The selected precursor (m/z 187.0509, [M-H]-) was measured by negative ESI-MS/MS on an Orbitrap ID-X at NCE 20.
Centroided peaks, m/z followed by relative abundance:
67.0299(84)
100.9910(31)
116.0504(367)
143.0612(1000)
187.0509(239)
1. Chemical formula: C10H8N2O2
2. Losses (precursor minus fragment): CO2 (carbon dioxide) to 143.0612
3. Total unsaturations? 8
4. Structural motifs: carboxylic acid, benzene ring, pyrazole
5. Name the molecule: 3-(1H-pyrazol-1-yl)benzoic acid
6. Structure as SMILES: O=C(O)c1cccc(-n2cccn2)c1
